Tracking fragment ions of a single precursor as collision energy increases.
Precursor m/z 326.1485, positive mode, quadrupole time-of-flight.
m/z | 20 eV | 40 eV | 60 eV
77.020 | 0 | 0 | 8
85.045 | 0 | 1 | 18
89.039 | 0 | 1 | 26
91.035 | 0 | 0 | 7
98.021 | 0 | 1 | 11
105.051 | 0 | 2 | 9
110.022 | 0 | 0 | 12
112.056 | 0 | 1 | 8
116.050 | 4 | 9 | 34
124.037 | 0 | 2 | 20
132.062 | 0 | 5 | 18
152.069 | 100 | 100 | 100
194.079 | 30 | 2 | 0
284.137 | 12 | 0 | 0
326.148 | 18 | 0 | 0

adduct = [M+H]+
formula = C16H18F3N3O
smiles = C(C)(=O)N1CC(NCc2ccc(C#N)cc2)CCC1C(F)(F)F
